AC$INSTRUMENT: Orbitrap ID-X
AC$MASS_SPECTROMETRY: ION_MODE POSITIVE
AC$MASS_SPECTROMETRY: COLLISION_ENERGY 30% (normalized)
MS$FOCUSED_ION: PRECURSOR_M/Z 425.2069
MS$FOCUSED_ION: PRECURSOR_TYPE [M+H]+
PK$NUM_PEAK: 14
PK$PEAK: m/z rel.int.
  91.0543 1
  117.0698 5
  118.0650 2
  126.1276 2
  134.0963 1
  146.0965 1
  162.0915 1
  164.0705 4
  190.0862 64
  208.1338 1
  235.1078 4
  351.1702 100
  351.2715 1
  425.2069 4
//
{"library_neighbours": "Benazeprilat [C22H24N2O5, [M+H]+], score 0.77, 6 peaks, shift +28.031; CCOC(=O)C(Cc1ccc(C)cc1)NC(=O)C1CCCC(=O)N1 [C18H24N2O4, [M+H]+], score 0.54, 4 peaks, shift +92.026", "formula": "C24H28N2O5", "fragments": "351.1702 C21H23N2O3+, 190.0862 C11H12NO2+, 117.0698 C9H9+", "class": "Amino acids, peptides, and analogues", "smiles": "CCOC(=O)C(CCc1ccccc1)NC1CCc2ccccc2N(CC(=O)O)C1=O", "name": "benazepril"}
